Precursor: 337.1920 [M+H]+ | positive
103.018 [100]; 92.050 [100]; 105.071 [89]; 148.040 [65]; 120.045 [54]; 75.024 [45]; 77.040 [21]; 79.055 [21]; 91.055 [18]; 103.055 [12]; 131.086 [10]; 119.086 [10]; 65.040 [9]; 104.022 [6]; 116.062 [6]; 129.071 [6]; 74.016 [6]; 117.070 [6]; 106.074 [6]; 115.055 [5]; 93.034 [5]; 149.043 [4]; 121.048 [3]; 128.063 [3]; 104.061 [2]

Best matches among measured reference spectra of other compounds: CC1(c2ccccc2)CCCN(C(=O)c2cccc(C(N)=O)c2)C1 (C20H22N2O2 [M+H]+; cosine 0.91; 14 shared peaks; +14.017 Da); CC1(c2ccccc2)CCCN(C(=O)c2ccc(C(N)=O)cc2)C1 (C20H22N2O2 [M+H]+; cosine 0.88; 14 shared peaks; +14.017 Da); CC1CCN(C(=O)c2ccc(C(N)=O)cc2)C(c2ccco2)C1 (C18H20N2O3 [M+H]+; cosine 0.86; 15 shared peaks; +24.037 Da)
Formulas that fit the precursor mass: C21H24N2O2 (+2.8 ppm), C16H25ClN6 (+5.4 ppm), C16H24F4N2O (+6.7 ppm); 31 CHNOPSFCl formulas within 10 ppm
Suggest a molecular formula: C21H24N2O2
Determine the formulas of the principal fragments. 148.040 C8H6NO2+; 120.045 C7H6NO+; 105.071 C8H9+; 103.018 C7H3O+; 92.050 C6H6N+; 79.055 C6H7+; 77.040 C6H5+; 75.024 C6H3+
Class-specific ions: 91.055 = benzyl/tropylium; 77.040 = phenyl
Substructure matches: amide, benzene ring, piperidine
Translate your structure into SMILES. Cc1ccc(C2C(C)CCCN2C(=O)c2cccc(C(N)=O)c2)cc1
Name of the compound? 3-[3-methyl-2-(4-methylphenyl)piperidine-1-carbonyl]benzamide
MS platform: Bruker timsTOF Pro 2
Energy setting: 60 eV
Collision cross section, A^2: 186.1
